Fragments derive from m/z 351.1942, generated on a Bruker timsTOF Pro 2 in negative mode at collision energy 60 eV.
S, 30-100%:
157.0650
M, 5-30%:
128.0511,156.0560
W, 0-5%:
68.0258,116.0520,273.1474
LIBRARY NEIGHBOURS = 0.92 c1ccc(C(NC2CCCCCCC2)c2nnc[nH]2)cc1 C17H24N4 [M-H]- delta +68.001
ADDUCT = [M-H]-
CANDIDATE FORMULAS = C19H24N6O (+0.9 ppm), C17H29N4O2P (-3.8 ppm), C18H28N2O5 (+4.7 ppm), C16H30F2N2O2S (+5.3 ppm), C13H26F2N6O3 (-5.6 ppm); 38 CHNOPSFCl formulas within 10 ppm
FORMULA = C19H24N6O
RDBE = 11
SMILES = Cn1nccc1C1OCCCC1CNC(c1ccccc1)c1nnc[nH]1
